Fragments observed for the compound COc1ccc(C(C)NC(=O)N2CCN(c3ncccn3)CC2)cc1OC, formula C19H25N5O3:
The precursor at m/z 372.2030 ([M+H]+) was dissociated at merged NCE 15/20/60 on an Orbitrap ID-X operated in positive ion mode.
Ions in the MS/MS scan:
165.0911: 100 | 150.0677: 20 |
105.0699: 9 | 133.0649: 7 |
134.0728: 6 | 208.1196: 6 |
122.0716: 6 | 79.0542: 3
